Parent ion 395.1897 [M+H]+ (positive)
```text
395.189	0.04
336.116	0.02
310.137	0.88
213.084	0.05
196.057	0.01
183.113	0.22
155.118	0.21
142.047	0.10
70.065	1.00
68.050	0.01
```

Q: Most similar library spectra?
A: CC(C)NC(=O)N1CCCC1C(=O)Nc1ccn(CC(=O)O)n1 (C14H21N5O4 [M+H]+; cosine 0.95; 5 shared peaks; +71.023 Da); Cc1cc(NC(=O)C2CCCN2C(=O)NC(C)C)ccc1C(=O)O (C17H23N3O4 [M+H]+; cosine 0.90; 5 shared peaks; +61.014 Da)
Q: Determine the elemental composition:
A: C19H24F2N4O3
Q: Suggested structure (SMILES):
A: CC(C)NC(=O)N1CCCC1C(=O)NC1CCN(c2c(F)cccc2F)C1=O
Q: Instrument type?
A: Bruker timsTOF Pro 2
Q: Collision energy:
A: stepped 20/40/60 eV
Q: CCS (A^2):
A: 191.2
